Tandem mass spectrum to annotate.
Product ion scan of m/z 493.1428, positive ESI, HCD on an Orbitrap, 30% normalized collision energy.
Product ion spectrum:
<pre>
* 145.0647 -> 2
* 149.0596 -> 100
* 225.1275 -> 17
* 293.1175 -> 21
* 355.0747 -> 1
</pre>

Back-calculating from [M+H]+, 493.1428 - 1.0073 yields a neutral mass of 492.1355 Da.
For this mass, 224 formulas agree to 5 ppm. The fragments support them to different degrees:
C26H24N2O6S 0.0 ppm, 100%
C18H20N8O9 +0.4 ppm, 100%
C29H21ClN4O2 +0.4 ppm, 100%
C24H18F2N6O4 -0.5 ppm, 100%
In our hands C26H24N2O6S and C18H20N8O9 covered the product ions equally; we went with C26H24N2O6S (0.0 ppm, RDBE 16).
MS2 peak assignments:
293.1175 C19H17O3+, loss of C7H8N2O3S
225.1275 C16H17O+, loss of C10H8N2O5S
149.0596 C9H9O2+, loss of C17H16N2O4S
Portions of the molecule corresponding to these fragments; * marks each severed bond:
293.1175 *C(=O)C(=C(O)c1ccc(OC)c(C)c1)C(*)c1ccc(C)cc1
Compound: COC(=O)c1sc(N2C(=O)C(=O)C(=C(O)c3ccc(OC)c(C)c3)C2c2ccc(C)cc2)nc1C; Formula: C26H24N2O6S
